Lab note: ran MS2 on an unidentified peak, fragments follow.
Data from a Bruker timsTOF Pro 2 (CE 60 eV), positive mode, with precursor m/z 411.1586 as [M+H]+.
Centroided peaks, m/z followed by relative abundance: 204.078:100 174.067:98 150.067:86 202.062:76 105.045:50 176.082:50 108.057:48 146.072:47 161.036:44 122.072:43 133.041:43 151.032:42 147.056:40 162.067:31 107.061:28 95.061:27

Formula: C22H23ClN4O2
Smiles: Cn1cc(-n2cc(C(=O)N3CCC(C)(c4cccc(Cl)c4)CC3)ccc2=O)cn1
